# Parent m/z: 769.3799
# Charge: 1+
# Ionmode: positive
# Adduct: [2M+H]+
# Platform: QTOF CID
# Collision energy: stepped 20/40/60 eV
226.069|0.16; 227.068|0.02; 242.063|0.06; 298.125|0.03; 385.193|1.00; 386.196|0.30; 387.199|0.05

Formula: C22H25FN2O3
Fragments: 385.193 C22H26FN2O3+
